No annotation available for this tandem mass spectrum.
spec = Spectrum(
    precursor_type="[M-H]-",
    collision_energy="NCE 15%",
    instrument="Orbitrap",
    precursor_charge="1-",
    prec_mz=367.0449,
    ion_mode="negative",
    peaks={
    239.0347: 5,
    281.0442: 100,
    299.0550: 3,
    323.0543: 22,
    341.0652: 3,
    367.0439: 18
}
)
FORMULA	C19H12O8
SMILES	CC(=O)Oc1cccc2c1C(=O)c1c(OC(C)=O)cc(C(=O)O)cc1C2=O
NAME	Diacerein
